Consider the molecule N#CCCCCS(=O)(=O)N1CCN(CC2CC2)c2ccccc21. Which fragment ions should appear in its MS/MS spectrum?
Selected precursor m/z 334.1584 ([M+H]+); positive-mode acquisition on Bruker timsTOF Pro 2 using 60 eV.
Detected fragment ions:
133.0767; I=100
147.0926; I=81
132.0696; I=25
92.0507; I=21
159.0926; I=18
146.0847; I=18
145.0774; I=16
131.0624; I=15
187.1240; I=13
106.0660; I=11
118.0585; I=9
188.1312; I=8
CCS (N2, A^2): 171.6
